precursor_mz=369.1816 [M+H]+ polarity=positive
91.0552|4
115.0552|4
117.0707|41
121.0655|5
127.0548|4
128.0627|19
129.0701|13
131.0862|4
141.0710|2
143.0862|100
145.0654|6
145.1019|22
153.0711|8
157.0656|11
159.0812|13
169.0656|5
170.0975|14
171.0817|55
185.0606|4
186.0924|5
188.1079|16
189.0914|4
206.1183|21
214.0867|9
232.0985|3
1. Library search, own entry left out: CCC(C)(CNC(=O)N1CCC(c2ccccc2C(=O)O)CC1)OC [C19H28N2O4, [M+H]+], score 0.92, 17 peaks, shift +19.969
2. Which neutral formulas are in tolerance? C21H24N2O4 (+1.9 ppm), C17H31F2O2PS (-2.0 ppm), C21H25ClN4 (-6.7 ppm); 69 CHNOPSFCl formulas within 10 ppm
3. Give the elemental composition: C21H24N2O4
4. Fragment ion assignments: 206.1183 C12H16NO2+; 188.1079 C12H14NO+; 171.0817 C12H11O+; 170.0975 C12H12N+; 145.1019 C11H13+; 143.0862 C11H11+; 128.0627 C10H8+; 117.0707 C9H9+
5. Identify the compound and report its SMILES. O=C(O)c1ccccc1C1CCN(C(=O)NCCc2cccc(O)c2)CC1
6. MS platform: Bruker timsTOF Pro 2
7. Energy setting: 40 eV
8. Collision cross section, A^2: 185.4
